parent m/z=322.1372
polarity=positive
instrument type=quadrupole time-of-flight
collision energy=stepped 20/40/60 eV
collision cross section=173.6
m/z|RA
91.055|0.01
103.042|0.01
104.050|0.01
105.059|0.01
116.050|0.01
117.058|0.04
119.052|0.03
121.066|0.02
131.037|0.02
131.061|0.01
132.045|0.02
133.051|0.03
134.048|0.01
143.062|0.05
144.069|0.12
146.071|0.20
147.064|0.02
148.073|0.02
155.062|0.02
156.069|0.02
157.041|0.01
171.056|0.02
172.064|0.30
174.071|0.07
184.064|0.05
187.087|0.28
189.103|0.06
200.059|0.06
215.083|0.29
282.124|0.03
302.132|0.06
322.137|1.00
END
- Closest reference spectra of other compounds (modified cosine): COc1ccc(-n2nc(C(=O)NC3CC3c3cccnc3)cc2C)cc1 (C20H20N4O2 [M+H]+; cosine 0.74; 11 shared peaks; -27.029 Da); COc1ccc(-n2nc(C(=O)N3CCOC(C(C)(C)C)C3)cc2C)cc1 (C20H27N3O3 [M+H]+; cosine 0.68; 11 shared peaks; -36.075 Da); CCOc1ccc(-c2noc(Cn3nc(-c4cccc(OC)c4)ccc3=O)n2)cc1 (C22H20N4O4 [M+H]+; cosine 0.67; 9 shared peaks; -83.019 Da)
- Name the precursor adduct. [M+H]+
- Give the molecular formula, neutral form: C16H17F2N3O2
- Which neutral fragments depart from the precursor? FH (hydrogen fluoride) to 302.132
- Hydrogen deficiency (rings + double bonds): 9
- What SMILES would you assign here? C1CC1(NC(=O)c1cc(C)n(-c2ccc(OC)cc2)n1)C(F)F
